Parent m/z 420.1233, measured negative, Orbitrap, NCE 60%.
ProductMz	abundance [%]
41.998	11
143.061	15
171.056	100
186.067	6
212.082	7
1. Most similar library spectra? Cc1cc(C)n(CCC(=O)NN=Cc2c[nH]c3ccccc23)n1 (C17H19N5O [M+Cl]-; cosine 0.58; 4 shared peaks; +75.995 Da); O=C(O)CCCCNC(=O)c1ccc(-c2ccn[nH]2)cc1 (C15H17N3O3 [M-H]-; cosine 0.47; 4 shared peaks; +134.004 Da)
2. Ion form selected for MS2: [M+Cl]-
3. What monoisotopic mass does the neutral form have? 385.1539
4. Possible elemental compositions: C22H19N5O2 (+0.1 ppm), C15H24F4N3O2P (-0.9 ppm), C17H20ClN9 (+2.3 ppm), C12H25F5N3O3P (-3.8 ppm); 44 CHNOPSFCl formulas within 5 ppm
5. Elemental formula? C22H19N5O2
6. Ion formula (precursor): C22H19ClN5O2-
7. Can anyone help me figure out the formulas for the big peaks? 171.056 C10H7N2O-, 143.061 C9H7N2-, 41.998 CNO-
8. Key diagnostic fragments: 41.998 = cyanate
9. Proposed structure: O=C(NCCn1nc(-c2ccccc2)ccc1=O)c1cc(-c2ccccc2)n[nH]1
